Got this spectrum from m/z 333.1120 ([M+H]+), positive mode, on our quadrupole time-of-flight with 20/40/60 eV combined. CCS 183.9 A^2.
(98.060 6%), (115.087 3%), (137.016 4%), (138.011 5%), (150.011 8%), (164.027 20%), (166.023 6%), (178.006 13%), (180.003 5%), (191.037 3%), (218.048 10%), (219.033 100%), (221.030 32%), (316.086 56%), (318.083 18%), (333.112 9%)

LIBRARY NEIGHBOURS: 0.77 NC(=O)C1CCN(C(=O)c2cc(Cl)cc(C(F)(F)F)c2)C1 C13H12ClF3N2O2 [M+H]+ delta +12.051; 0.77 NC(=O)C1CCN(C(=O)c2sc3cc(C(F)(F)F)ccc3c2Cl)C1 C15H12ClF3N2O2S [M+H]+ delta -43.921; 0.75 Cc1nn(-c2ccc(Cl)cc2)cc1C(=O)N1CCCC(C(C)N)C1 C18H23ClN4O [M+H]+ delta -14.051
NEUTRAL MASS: 332.1040
FORMULA: C16H17ClN4O2
SMILES: Cc1[nH]c(-c2cccc(Cl)c2)nc1C(=O)NC1CC(C(N)=O)C1
NAME: N-(3-carbamoylcyclobutyl)-2-(3-chlorophenyl)-5-methyl-1H-imidazole-4-carboxamide
